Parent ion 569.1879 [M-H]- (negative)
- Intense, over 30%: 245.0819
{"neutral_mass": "570.1949", "candidate_formulas": "C26H34O14 (+0.6 ppm), C22H38F4O8S2 (+1.3 ppm), C23H32ClFN8O4S (+2.1 ppm), C34H35ClN2S2 (+3.8 ppm), C19H30F3N8O7P (+4.3 ppm); 320 CHNOPSFCl formulas within 5 ppm", "formula": "C26H34O14", "rdbe": "10", "class": "Organic oxygen compounds > Organooxygen compounds", "smiles": "COc1cc(OC2OC(COC3OC(CO)C(O)C(O)C3O)C(O)C(O)C2O)c2c(O)c(C(C)=O)c(C)cc2c1", "name": "Torachrysone gentiobioside", "reported_from": "Senna tora", "instrument": "Orbitrap ID-X", "collision_energy": "30% (normalized)"}
